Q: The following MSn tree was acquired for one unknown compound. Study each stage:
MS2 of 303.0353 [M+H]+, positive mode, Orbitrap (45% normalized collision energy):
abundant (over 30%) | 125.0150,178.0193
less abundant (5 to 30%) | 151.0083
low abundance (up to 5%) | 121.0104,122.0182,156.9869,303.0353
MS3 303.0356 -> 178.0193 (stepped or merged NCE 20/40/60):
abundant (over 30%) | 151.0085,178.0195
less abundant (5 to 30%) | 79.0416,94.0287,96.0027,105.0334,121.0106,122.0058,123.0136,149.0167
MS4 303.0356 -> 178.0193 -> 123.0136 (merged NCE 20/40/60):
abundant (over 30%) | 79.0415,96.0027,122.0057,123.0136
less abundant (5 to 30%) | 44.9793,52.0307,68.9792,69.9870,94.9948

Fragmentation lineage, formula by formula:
C15H12ClN2OS+ -(C7H6Cl)-> C8H6N2OS+ -(C2HNO)-> C6H5NS+
1. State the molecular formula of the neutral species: C15H11ClN2OS
2. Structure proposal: Clc1cccc(CSc2ccc(-c3ccco3)nn2)c1
